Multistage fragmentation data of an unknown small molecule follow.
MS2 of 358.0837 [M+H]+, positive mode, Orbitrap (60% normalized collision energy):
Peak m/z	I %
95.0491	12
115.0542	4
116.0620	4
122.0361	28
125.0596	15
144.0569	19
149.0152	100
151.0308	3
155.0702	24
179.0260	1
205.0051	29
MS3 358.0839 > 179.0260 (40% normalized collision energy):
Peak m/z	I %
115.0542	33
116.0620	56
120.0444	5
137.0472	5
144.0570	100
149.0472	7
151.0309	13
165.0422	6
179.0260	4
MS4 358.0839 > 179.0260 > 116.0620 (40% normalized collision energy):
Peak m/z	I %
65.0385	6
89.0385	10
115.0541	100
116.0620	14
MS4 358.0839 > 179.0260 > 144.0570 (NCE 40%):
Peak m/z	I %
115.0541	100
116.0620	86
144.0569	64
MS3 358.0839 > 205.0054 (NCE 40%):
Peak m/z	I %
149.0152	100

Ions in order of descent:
C19H17ClNO4+ -(C9H9NO3)-> C10H8ClO+ -(CClO)-> C9H8+
C19H17ClNO4+ -(C9H9NO3)-> C10H8ClO+ -(Cl)-> C10H8O+
C19H17ClNO4+ -(C8H11NO2)-> C11H6ClO2+
{"formula": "C19H16ClNO4", "class": "Benzene and substituted derivatives / Anilides", "smiles": "COc1cc(NC(=O)c2ccc(-c3ccc(Cl)cc3)o2)cc(OC)c1"}
